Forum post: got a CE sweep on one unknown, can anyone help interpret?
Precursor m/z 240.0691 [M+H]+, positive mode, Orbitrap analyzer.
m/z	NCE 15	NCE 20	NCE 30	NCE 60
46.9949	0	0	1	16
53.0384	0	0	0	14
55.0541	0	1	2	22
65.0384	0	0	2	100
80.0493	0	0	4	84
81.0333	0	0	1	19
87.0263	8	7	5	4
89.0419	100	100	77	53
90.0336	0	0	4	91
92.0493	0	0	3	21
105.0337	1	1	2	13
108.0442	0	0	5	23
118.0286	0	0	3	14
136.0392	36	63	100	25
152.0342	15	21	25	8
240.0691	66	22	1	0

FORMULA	C11H13NO3S
SMILES	O=C(O)c1cccc(N=S2(=O)CCCC2)c1
